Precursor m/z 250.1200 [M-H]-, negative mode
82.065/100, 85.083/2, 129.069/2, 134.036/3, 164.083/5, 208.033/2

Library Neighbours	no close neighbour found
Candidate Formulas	C12H17N3O3 (+1.1 ppm), C9H18FN3O4 (-3.4 ppm), C7H18ClN7O (+4.5 ppm), C12H17F4N (-9.7 ppm); 9 CHNOPSFCl formulas within 10 ppm
Formula	C12H17N3O3
Smiles	C(C)Cn1nccc1C(=O)NC1CC(C(=O)O)C1
Instrument	Bruker timsTOF Pro 2
Collision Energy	40 eV
